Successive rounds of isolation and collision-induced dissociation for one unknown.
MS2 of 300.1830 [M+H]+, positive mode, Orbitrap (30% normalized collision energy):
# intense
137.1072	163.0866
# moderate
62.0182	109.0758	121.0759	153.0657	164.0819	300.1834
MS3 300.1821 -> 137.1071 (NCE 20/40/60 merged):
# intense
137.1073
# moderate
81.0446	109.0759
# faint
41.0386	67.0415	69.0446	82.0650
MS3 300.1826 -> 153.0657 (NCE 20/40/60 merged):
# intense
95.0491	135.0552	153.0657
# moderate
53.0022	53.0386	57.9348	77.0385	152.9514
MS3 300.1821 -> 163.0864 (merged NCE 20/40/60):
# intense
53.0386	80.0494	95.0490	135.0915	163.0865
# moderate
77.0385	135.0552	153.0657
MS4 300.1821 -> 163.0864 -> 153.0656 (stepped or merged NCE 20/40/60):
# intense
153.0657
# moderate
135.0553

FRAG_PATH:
C16H22N5O+ -(C8H9N3O)-> C8H13N2+
C16H22N5O+ -(C7H11N3)-> C9H11N2O+
Predicted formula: C16H21N5O
Structure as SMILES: CCCc1nccnc1NC(=O)c1cc(C2CC2)nn1CC
